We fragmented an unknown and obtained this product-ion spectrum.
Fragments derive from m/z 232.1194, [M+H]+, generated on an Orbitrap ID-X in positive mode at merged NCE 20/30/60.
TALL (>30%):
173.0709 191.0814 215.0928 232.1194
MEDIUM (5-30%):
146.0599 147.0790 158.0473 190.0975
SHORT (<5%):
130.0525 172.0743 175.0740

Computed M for [M+H]+: 232.1194 - 1.0073 = 231.1121
The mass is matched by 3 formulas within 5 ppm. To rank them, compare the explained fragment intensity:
C11H13N5O +0.5 ppm, 84%
C11H21NS2 +2.5 ppm, 44%
C8H14FN5O2 -4.5 ppm, 39%
Result: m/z 173.0709 explained (C10H9N2O+, C11H13N5O); not explained (C11H21NS2).
The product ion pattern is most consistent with C11H13N5O (mass error +0.5 ppm, RDBE 8).
Subformula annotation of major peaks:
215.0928 C11H11N4O+, loss of ammonia (H3N)
173.0709 C10H9N2O+, loss of CH5N3
158.0473 C9H6N2O+, loss of C2H8N3
130.0525 C8H6N2+, loss of C3H8N3O
Structure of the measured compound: MPO-IN-28, C11H13N5O, COc1ccc2c(C)nc(N=C(N)N)nc2c1.
